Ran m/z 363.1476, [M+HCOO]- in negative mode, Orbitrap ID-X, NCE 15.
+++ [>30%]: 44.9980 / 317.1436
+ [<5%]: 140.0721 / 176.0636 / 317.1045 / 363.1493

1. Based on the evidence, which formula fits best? C16H19FN4O2
2. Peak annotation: 176.0636 C9H7FN3-
3. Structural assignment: O=C(Nc1cnn(-c2ccccc2F)c1)NC1CCC(O)CC1
4. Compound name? 3-[1-(2-fluorophenyl)-1H-pyrazol-4-yl]-1-[(1r,4r)-4-hydroxycyclohexyl]urea
